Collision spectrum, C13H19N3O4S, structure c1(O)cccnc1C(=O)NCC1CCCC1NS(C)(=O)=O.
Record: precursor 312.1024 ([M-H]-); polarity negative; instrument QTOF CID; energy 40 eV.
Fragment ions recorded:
• 234.125/100 <C12H16N3O2->
• 217.099/6 <C12H13N2O2->
• 191.087/29 <C7H15N2O2S->
• 137.035/34 <C6H5N2O2->
• 119.024/7 <C6H3N2O->
• 94.030/23 <C5H4NO->
• 93.997/33 <CH4NO2S->
• 78.975/8 <HNO2S->
Collision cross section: 168.2
